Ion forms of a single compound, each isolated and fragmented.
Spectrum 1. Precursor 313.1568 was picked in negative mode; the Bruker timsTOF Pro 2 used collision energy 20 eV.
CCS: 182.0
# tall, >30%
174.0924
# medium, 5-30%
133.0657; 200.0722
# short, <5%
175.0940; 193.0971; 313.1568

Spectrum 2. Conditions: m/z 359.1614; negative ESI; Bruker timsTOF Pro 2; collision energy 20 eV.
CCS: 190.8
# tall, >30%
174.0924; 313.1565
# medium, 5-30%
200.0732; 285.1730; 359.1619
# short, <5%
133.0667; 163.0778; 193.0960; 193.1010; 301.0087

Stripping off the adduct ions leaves 314.1641 from 313.1568 as [M-H]-; 314.1632 from 359.1614 as [M+HCOO]-.
Q: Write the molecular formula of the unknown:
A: C18H22N2O3
Q: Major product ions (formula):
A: from the [M-H]- precursor, 200.0722 C12H10NO2-, 174.0924 C11H12NO-, 133.0657 C9H9O-
Q: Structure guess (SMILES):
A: Cc1c(C(C)NC(=O)NC2C=CC(CO)C2)oc2ccccc12
